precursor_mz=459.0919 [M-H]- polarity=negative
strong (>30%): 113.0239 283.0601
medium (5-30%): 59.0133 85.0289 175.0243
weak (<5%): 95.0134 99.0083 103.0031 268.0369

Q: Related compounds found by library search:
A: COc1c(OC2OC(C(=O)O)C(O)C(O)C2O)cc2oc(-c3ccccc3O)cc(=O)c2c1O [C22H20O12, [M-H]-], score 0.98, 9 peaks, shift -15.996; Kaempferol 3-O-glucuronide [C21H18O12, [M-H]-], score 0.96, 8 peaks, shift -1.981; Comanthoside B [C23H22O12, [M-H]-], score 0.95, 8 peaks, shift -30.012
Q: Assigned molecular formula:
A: C22H20O11
Q: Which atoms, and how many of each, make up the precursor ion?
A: C22H19O11-
Q: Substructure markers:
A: 175.0243 = glucuronate minus water, 113.0239 = hexuronic-acid or hexose ring fragment, 59.0133 = acetate or sugar cross-ring ion
Q: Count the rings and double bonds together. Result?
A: 13
Q: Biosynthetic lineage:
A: Shikimates and Phenylpropanoids / Flavonoids
Q: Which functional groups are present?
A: carboxylic acid, phenol, alcohol, methoxy, glycoside, benzene ring
Q: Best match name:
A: Wogonoside
Q: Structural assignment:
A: COc1c(OC2OC(C(=O)O)C(O)C(O)C2O)cc(O)c2c(=O)cc(-c3ccccc3)oc12
Q: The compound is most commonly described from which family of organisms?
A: Lamiaceae
Q: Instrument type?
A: Orbitrap ID-X
Q: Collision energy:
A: NCE 20%
